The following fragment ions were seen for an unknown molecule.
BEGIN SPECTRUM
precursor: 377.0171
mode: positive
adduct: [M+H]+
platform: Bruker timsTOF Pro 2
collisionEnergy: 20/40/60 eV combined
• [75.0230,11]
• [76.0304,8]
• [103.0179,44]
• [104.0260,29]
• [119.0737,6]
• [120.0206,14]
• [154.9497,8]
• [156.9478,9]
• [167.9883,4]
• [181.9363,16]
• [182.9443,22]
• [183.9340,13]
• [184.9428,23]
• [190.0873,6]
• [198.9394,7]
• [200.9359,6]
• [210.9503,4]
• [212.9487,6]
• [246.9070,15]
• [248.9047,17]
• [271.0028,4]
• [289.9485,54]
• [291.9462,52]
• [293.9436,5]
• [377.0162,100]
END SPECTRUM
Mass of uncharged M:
376.0092
Formula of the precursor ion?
C13H18BrN2O4S+
Peak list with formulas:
289.9485 C9H9BrNO3S+, 246.9070 C7H4BrO3S+, 190.0873 C11H12NO2+, 182.9443 C7H4BrO+, 181.9363 C7H3BrO+, 154.9497 C6H4Br+
State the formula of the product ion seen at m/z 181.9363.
C7H3BrO+
Name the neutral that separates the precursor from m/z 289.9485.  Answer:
C4H9NO
Assigned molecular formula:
C13H17BrN2O4S
Degrees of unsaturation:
6
Groups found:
amide, alcohol, sulfonamide, benzene ring, aryl bromide
Deduced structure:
CN(C)S(=O)(=O)c1cc(C(=O)N2CC(C)(O)C2)ccc1Br
